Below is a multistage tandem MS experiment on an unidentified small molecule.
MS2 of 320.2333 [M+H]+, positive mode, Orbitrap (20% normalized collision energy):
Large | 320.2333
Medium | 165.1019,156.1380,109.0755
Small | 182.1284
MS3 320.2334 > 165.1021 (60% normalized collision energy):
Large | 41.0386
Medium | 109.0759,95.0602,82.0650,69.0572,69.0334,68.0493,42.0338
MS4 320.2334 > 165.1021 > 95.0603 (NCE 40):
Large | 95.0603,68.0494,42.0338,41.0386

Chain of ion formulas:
C18H30N3O2+ -(C9H17NO)-> C9H13N2O+ -(C4H6O)-> C5H7N2+
- Which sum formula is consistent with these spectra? C18H29N3O2
- Assigned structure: Cc1n[nH]c(C)c1CC(C)C(=O)NC1CCCC12CCOCC2
